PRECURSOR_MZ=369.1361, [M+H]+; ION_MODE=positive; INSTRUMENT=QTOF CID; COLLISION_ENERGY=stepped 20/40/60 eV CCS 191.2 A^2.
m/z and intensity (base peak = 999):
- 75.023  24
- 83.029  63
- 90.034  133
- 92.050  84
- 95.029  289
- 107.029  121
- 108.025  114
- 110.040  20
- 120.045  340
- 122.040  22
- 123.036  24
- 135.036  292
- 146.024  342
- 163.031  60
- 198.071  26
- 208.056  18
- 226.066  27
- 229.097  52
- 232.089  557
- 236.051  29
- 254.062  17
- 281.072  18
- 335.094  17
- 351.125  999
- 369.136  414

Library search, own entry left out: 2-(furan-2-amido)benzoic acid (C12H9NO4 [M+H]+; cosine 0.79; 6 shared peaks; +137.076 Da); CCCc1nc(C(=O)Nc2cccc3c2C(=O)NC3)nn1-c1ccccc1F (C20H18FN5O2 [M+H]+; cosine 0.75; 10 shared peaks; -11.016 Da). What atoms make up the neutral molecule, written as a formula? C19H17FN4O3. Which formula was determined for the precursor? C19H18FN4O3+. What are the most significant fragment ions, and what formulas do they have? 351.125 C19H16FN4O2+; 232.089 C12H11FN3O+; 146.024 C8H4NO2+; 120.045 C7H6NO+; 95.029 C6H4F+; 92.050 C6H6N+; 90.034 C6H4N+. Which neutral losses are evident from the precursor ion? H2O (water) to 351.125. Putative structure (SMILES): CC(C)c1nc(C(=O)Nc2ccccc2C(=O)O)nn1-c1cccc(F)c1.
